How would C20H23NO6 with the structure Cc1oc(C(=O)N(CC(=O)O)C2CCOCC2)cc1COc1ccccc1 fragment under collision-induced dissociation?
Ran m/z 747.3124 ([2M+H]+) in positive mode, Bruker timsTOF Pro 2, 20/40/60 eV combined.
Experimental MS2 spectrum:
114.0909 11 C6H12NO+
122.0380 3 C7H6O2+
179.1079 2
196.0624 3 C9H10NO4+
201.0921 3
215.0704 75 C13H11O3+
280.1222 3 C14H18NO5+
290.1029 45 C15H16NO5+
374.1597 100 C20H24NO6+
